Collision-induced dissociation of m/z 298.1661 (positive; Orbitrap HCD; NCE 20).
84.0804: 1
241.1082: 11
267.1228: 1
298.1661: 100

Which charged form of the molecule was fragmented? [M+H]+. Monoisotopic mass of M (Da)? 297.1590. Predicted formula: C16H19N5O. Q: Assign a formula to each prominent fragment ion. 241.1082 C13H13N4O+. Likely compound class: Organonitrogen compounds / Amines. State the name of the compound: Pipofezine. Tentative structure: C1CN(c2cc3c(nn2)Oc2ccccc2N3C)CCN1C.
